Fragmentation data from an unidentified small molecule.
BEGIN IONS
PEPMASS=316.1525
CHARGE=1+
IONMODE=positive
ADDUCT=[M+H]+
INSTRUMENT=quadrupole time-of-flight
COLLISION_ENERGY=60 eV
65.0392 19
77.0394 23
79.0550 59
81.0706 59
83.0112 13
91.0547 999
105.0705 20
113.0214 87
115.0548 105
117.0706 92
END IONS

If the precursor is [M+H]+, then M = 316.1525 - 1.0073 = 315.1452 Da.
Formula: C16H20F3NO2, +1.9 ppm, RDBE 6 (one of 38 candidates at 10 ppm).
Breaking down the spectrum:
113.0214 C3H4F3O+, loss of C13H17NO
91.0547 C7H7+, loss of C9H14F3NO2; benzyl/tropylium
81.0706 C6H9+, loss of C10H12F3NO2
The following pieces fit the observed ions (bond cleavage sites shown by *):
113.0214 *COCC(F)(F)F
91.0547 *C(*)c1ccccc1
81.0706 *CC1CCCC1*
Verdict: O=C(COCC(F)(F)F)NCC1CCCC1c1ccccc1 (formula C16H20F3NO2).
